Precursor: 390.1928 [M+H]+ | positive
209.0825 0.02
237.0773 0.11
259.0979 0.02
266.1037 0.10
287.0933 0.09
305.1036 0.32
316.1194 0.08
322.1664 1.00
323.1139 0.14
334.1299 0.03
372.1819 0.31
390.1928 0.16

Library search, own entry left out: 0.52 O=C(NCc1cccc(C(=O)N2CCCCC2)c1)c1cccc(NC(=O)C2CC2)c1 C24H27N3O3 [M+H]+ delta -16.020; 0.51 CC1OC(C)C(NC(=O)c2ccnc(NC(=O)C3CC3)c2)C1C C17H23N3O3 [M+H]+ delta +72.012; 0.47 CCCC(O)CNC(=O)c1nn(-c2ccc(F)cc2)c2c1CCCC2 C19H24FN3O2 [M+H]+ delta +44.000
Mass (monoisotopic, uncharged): 389.1852
Which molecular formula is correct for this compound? C22H23N5O2
Looking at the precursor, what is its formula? C22H24N5O2+
Structural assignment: CC1(C)CN(C(=O)c2ccc(-c3cccc4nc(NC(=O)C5CC5)nn34)cc2)C1
Compound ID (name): Solcitinib
Instrument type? Orbitrap ID-X
Which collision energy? 45% (normalized)
